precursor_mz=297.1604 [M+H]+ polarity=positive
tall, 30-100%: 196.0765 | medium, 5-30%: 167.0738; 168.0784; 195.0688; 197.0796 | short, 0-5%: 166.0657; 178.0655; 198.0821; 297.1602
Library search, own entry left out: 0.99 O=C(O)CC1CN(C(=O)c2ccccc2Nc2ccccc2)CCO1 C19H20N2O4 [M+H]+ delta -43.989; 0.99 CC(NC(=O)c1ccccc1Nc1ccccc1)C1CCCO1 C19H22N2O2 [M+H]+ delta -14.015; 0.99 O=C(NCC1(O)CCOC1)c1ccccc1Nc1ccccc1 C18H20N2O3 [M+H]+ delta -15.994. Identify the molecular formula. C18H20N2O2. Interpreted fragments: 196.0765 C13H10NO+, 195.0688 C13H9NO+, 167.0738 C12H9N+. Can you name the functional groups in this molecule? amide, aniline nitrogen, benzene ring. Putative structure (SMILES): c1ccc(C(=O)NCC2CCCO2)c(Nc2ccccc2)c1. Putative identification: N-[(oxolan-2-yl)methyl]-2-(phenylamino)benzamide. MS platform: Bruker timsTOF Pro 2. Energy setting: stepped 20/40/60 eV. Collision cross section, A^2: 170.0.
